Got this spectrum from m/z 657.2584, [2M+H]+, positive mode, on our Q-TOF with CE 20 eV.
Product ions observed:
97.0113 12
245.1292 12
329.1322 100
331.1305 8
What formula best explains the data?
C18H20N2O2S
What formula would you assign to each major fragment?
245.1292 C14H17N2O2+, 97.0113 C5H5S+
Structural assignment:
O=C1CCC(C(=O)N(CCc2ccccc2)Cc2cccs2)N1
Which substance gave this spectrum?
(2R)-5-oxo-N-(2-phenylethyl)-N-[(thiophen-2-yl)methyl]pyrrolidine-2-carboxamide
